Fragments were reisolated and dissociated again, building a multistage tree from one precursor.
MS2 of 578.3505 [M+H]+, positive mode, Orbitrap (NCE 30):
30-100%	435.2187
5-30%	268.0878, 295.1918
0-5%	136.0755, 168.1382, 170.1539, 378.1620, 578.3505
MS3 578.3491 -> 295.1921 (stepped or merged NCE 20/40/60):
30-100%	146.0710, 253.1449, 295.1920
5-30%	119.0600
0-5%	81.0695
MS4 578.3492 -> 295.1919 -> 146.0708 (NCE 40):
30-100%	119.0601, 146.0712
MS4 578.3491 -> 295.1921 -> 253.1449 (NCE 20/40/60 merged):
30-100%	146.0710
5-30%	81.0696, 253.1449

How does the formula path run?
C33H45FN5O3+ -(C15H22FNO3)-> C18H23N4+ -(C3H6)-> C15H17N4+
Identify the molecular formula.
C33H44FN5O3
Structural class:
Benzene and substituted derivatives / Benzoic acids and derivatives
Title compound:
Belizatinib
Propose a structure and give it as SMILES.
c1cc(C(=O)Nc2nc3ccc(CN4CCC(C(C)(C)O)CC4)cc3n2C2CCC(C(=O)NC(C)C)CC2)ccc1F
